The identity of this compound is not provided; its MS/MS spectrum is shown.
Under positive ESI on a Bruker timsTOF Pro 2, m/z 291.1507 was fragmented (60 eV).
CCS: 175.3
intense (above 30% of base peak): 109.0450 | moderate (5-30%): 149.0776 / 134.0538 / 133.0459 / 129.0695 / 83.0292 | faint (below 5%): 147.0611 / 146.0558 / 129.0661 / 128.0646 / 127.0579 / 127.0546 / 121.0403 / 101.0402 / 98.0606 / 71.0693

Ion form [M+H]+; neutral M computed as 291.1507 - 1.0073 = 290.1434.
Formula: C16H19FN2O2, +1.3 ppm, RDBE 8 (one of 19 candidates at 10 ppm).
My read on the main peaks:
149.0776 C10H10F+, loss of C6H10N2O2
147.0611 C10H8F+, loss of C6H12N2O2
134.0538 C9H7F+, loss of C7H13N2O2
133.0459 C9H6F+, loss of C7H14N2O2
129.0695 C10H9+, loss of C6H11FN2O2
109.0450 C7H6F+, loss of C9H14N2O2; fluorobenzyl
98.0606 C5H8NO+, loss of C11H12FNO
Structure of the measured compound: (2R)-N-[(1R)-6-fluoro-1,2,3,4-tetrahydronaphthalen-1-yl]-6-oxopiperidine-2-carboxamide, C16H19FN2O2, C1CCC(=O)NC1C(=O)NC1CCCc2cc(F)ccc21.
Exact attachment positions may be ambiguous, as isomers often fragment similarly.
